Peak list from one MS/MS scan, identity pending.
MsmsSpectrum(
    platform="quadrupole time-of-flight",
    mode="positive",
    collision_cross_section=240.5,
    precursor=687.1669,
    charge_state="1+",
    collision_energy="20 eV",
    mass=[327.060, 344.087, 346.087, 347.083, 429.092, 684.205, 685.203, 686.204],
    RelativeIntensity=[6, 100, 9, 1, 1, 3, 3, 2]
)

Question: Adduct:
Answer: [2M+H]+
Question: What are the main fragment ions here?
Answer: 327.060 C17H12FN2O2S+
Question: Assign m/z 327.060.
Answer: C17H12FN2O2S+
Question: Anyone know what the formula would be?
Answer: C17H14FN3O2S
Question: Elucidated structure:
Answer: NC(=O)c1ccc(CSc2nnc(Cc3ccccc3F)o2)cc1
